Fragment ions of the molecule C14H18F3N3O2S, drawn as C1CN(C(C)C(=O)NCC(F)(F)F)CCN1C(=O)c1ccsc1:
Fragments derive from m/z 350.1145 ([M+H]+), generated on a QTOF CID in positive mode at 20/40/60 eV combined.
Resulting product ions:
**strong, >30%** 110.9905; 350.1147 [C14H19F3N3O2S+]
**medium, 5-30%** 223.0904 [C11H15N2OS+]; 82.9957; 180.0482 [C9H10NOS+]
**weak, <5%** 154.0325 [C7H8NOS+]; 113.1079 [C6H13N2+]; 307.0729 [C12H14F3N2O2S+]
CCS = 182.1
